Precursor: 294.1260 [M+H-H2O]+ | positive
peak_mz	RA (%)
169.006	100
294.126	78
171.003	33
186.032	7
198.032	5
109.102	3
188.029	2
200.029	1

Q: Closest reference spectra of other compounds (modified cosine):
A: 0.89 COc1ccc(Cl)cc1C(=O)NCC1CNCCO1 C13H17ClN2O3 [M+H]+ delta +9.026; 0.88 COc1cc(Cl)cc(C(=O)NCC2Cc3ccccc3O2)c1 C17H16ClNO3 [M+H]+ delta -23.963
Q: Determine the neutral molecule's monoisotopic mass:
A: 311.1288
Q: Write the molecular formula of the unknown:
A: C16H22ClNO3
Q: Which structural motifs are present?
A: amide; alcohol; methoxy; benzene ring; aryl chloride
Q: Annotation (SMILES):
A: c1(OC)cc(Cl)ccc1C(=O)NCC1(O)CCCCCC1
Q: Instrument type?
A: Bruker timsTOF Pro 2
Q: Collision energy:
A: 20 eV
Q: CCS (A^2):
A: 170.8
